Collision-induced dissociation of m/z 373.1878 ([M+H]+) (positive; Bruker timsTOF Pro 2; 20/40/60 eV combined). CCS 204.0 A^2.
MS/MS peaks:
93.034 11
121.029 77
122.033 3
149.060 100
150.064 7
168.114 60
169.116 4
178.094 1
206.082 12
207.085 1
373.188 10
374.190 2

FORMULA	C19H24N4O4
SMILES	C(=O)(CNC(=O)c1ccc(OCC)cc1)Nc1cnn(CC2CCCO2)c1
